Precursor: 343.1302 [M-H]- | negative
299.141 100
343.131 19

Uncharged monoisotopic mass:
344.1372
Which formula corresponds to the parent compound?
C18H20N2O5
Structure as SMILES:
O=C(O)c1coc(CN(Cc2ccc3c(c2)OCO3)C2CCCC2)n1
Instrument:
Bruker timsTOF Pro 2
Collision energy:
20 eV
CCS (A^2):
191.7
